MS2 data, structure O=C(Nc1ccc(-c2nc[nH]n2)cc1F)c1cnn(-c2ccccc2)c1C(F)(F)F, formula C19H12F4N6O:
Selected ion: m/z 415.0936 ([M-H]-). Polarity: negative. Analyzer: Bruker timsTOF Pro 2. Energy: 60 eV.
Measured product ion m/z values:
# Peak m/z|Height
68.9959|5
92.0505|23
117.0459|5
141.0461|100
148.0445|3
149.0395|7
149.0532|3
160.0134|4
175.0324|7
176.0508|10
177.0587|9
184.0379|14
195.0439|6
203.0379|85
211.0498|10
220.0388|4
236.0437|5
263.0319|3
271.0768|3
353.0662|4
Ion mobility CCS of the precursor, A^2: 196.0
